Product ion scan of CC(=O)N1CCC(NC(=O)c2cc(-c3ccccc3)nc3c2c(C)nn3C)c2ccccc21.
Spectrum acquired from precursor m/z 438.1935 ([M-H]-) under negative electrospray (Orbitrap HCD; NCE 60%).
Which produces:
mz = [41.9981, 207.0795, 222.1028, 134.0605];
height = [100, 15, 9, 3];
annotation = ["CNO-", "C13H9N3-", "C14H12N3-", "C8H8NO-"]
